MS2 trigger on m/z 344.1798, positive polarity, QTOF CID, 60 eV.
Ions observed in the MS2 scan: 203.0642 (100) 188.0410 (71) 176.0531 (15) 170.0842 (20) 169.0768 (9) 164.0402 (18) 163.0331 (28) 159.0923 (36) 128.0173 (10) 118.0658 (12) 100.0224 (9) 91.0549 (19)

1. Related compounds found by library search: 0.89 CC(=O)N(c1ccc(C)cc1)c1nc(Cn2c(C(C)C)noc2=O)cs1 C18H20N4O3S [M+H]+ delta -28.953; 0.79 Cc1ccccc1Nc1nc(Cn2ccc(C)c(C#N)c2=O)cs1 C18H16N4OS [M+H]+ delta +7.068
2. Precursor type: [M+H]+
3. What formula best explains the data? C19H25N3OS
4. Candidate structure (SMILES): CC(=O)N(c1ccc(C)cc1)c1nc(CN2CCCC(C)C2)cs1
